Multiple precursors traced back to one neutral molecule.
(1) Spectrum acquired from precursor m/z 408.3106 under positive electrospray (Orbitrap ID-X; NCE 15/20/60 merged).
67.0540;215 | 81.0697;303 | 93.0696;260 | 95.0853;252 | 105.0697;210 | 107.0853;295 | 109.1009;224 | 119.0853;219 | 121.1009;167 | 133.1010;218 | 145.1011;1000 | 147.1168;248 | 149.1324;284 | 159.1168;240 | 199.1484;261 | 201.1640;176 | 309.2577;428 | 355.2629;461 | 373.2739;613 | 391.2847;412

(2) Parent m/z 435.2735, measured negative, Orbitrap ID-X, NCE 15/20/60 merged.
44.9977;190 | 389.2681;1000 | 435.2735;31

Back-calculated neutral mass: 390.2768 from 408.3106 as [M+NH4]+, 390.2753 from 435.2735 as [M+HCOO]-.
Q: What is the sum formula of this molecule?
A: C24H38O4
Q: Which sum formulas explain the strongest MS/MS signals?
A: from the [M+HCOO]- precursor, 389.2681 C24H37O4-, 44.9977 CHO2-
Q: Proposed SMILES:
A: CC(CCC(=O)O)C1CCC2C3CCC4CC(O)CCC4(C)C3CC(=O)C12C
